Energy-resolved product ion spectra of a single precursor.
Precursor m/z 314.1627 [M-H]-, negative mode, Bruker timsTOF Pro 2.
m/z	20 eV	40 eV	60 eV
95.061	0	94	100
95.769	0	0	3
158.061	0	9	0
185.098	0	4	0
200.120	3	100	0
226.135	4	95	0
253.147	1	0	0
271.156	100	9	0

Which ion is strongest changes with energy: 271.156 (C15H19N4O-) at the low end, 95.061 (C5H7N2-) at the high end.
Based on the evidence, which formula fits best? C16H21N5O2
Assigned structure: Cc1cc(C)n(Cc2cccc(NC(C)C(=O)NC(N)=O)c2)n1
